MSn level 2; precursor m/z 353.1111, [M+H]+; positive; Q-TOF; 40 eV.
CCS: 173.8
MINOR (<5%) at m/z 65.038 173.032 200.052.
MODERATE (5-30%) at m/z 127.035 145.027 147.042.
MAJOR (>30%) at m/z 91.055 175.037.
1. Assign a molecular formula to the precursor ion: C17H16F3N2O3+
2. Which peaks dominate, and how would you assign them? 175.037 C8H6F3O+, 145.027 C7H4F3+, 91.055 C7H7+
3. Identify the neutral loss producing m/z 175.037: C9H10N2O2
4. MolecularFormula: C17H15F3N2O3
5. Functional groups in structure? amide; urea; benzene ring; trifluoromethyl
6. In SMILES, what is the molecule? O=C(COc1cccc(C(F)(F)F)c1)NC(=O)NCc1ccccc1
